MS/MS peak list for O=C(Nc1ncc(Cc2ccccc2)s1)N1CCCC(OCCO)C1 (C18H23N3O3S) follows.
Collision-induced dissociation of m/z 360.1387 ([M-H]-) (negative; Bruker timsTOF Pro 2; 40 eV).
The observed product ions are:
m/e;Abundance
82.0658;35
128.0501;76
150.0673;416
155.0613;478
188.0413;68
189.0504;78
212.1040;271
298.1008;999
CCS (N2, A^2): 192.0
